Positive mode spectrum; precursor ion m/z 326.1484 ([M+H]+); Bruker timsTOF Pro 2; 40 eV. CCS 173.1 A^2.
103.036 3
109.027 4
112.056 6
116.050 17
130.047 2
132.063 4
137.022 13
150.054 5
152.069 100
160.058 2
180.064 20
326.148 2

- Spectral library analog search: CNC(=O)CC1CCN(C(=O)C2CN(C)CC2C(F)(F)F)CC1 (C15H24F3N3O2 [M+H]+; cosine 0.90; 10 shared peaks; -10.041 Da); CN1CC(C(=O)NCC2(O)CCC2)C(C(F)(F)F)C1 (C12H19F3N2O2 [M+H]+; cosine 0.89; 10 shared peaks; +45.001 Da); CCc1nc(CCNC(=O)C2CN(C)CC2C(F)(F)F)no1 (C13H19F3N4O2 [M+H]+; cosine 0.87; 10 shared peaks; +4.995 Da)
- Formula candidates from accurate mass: C13H19F4N3O2 (-0.7 ppm), C14H23F3NO2P (-2.2 ppm), C16H18F3N3O (+2.9 ppm); 38 CHNOPSFCl formulas within 10 ppm
- Write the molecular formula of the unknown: C16H18F3N3O
- Precursor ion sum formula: C16H19F3N3O+
- Annotated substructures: amide; tertiary amine; nitrile; benzene ring; pyrrolidine; trifluoromethyl
- Resolved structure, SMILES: CN1CC(C(=O)N(C)Cc2cccc(C#N)c2)C(C(F)(F)F)C1
